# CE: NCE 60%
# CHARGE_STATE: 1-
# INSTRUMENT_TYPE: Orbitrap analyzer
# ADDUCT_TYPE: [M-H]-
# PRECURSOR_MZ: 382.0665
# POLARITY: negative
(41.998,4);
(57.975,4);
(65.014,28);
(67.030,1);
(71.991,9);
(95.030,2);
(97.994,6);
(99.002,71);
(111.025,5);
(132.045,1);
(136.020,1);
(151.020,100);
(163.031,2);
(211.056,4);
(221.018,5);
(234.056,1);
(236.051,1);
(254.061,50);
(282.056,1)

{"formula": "C19H14FN3O3S", "fragments": "151.020 C8H4FO2-; 111.025 C6H4FO-; 99.002 C3H3N2S-; 97.994 C3H2N2S-; 41.998 CNO-", "class": "Organoheterocyclic compounds > Isoindoles and derivatives > Isoindolines", "smiles": "Oc1ccc(F)cc1C(C(=O)Nc1nccs1)N1Cc2ccccc2C1=O"}
